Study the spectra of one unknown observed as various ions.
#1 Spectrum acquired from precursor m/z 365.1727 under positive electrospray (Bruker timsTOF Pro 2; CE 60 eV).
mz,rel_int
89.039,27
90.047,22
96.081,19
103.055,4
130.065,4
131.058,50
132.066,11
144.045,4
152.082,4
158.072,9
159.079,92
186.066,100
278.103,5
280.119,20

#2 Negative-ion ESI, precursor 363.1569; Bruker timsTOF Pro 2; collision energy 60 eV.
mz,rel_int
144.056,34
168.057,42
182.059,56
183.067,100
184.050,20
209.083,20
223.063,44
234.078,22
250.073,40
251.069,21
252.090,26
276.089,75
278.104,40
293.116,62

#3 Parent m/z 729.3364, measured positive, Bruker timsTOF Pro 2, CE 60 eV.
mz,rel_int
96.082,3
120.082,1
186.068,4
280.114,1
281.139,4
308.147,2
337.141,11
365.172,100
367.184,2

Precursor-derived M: 364.1654 from 365.1727 as [M+H]+; 364.1642 from 363.1569 as [M-H]-; 364.1646 from 729.3364 as [2M+H]+.
1. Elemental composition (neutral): C19H20N6O2
2. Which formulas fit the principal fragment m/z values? from the [M-H]- precursor, 293.116 C15H13N6O-; 184.050 C10H6N3O-; 183.067 C10H7N4-; 168.057 C10H6N3-; 144.056 C8H6N3-
3. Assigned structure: Cc1nnc(C23CCC2CCN3C(=O)Cc2ccc(-n3cnnc3)cc2)o1
